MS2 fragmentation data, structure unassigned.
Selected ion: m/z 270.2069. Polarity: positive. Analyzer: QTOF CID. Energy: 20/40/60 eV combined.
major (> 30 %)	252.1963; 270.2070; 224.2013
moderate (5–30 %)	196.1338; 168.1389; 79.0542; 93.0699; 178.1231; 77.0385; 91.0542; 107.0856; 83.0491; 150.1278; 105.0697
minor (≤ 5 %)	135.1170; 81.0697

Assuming [M+H]+, subtracting the adduct gives 270.2069 - 1.0073 = 269.1996 Da for the neutral.
Only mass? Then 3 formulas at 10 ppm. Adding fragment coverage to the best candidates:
C15H27NO3 +2.0 ppm, 86%
C13H24FN5 -7.2 ppm, 41%
C8H24FN7O2 +7.7 ppm, 63%
We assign C15H27NO3, which fits the MS/MS peaks best (+2.0 ppm; RDBE = 3).
Interpreting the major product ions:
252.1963 C15H26NO2+, loss of water (H2O)
224.2013 C14H26NO+, loss of CH2O2
196.1338 C11H18NO2+, loss of C4H10O
168.1389 C10H18NO+, loss of C5H10O2
79.0542 C6H7+, loss of C9H21NO3
Each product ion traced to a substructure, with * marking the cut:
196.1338 *C(=O)N1CCC2(CCC(O)CC2)CC1
168.1389 *N1CCC2(CCC(O)CC2)CC1
Top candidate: 2-hydroxy-1-{9-hydroxy-3-azaspiro[5.5]undecan-3-yl}-2-methylbutan-1-one, C15H27NO3, SMILES CCC(C)(O)C(=O)N1CCC2(CCC(O)CC2)CC1
